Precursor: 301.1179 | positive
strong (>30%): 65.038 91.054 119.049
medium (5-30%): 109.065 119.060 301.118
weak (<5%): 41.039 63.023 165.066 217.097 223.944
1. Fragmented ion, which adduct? [M+H]+
2. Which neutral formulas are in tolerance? C13H20ClF3O2 (+0.8 ppm), C16H16N2O4 (-1.3 ppm), C11H16F4N2O3 (+3.1 ppm), C11H25ClN2OS2 (+3.1 ppm); 20 CHNOPSFCl formulas within 5 ppm
3. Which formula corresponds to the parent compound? C16H16N2O4
4. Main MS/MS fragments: 119.049 C8H7O+; 91.054 C7H7+; 65.038 C5H5+
5. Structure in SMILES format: CC(=NNC(=O)c1cccc(C)c1)c1c(O)cc(C)oc1=O
6. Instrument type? Orbitrap ID-X, MSn scans merged into one pseudo-MS2
7. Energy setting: NCE 15/20/40/60 merged
